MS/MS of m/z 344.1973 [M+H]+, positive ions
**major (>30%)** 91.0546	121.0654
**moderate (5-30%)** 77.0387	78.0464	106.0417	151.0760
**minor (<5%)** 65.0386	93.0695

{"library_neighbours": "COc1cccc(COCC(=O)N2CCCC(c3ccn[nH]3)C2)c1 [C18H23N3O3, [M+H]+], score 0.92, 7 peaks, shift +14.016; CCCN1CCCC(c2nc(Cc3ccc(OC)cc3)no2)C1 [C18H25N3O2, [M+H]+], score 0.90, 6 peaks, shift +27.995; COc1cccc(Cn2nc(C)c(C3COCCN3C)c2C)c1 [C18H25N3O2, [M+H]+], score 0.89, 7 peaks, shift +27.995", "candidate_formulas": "C19H25N3O3 (+1.3 ppm), C11H30ClN7OS (-6.1 ppm), C14H31FNO5P (-6.9 ppm), C15H21N9O (+9.1 ppm); 38 CHNOPSFCl formulas within 10 ppm", "formula": "C19H25N3O3", "precursor_ion": "C19H26N3O3+", "smiles": "c1ccc(NCc2ccc(OC)cc2OC)c(N2CCC(O)CC2)n1", "instrument": "Bruker timsTOF Pro 2", "collision_energy": "60 eV", "ccs": "185.0"}
